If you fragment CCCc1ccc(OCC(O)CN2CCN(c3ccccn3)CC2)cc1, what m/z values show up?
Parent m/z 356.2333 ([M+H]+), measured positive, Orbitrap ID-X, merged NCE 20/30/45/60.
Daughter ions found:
mass | 121.0756 | 356.2328 | 147.0914 | 96.0441 | 56.0493 | 100.0754 | 236.1644 | 94.0648 | 119.0601
Abund | 100 | 63 | 15 | 7 | 5 | 3 | 2 | 2 | 2
ann | C7H9N2+ | C21H30N3O2+ | C9H11N2+ | C5H6NO+ | C3H6N+ | C5H10NO+ | C14H22NO2+ | C6H8N+ | C7H7N2+
